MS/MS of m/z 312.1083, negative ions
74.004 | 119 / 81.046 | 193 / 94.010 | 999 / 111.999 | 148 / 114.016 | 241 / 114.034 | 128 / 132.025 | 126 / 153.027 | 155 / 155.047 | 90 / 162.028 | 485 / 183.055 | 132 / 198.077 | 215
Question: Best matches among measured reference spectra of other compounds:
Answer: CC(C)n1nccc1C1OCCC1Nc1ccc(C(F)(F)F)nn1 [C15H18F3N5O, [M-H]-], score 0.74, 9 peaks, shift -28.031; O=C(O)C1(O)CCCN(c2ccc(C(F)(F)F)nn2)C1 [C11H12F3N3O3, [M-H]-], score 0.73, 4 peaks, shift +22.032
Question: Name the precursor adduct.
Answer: [M-H]-
Question: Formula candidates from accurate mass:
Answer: C13H14F3N5O (+1.7 ppm), C10H24ClN5S2 (-1.9 ppm), C10H16ClN9O (-3.4 ppm), C16H13F2N5 (+5.3 ppm); 37 CHNOPSFCl formulas within 10 ppm
Question: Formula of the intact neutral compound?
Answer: C13H14F3N5O
Question: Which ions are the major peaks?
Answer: 198.077 C10H8N5-, 162.028 C5H3F3N3-, 153.027 C7H3F2N2-, 114.016 C5H2F2N-, 81.046 C4H5N2-
Question: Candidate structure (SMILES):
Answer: Cn1nccc1C1OCCC1Nc1ccc(C(F)(F)F)nn1
Question: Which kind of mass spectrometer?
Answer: Bruker timsTOF Pro 2
Question: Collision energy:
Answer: 60 eV
Question: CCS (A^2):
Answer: 166.2
